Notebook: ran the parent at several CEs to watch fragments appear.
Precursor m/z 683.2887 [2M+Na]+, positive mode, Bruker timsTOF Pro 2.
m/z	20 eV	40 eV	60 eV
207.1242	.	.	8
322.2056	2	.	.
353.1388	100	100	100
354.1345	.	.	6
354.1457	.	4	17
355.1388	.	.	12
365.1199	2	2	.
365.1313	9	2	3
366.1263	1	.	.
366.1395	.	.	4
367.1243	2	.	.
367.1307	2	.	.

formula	C17H19FN4O2
name	3-[(5-cyclopropyl-1H-pyrazol-3-yl)formamido]-2-[(4-fluorophenyl)methyl]propanamide
smiles	NC(=O)C(CNC(=O)c1cc(C2CC2)[nH]n1)Cc1ccc(F)cc1
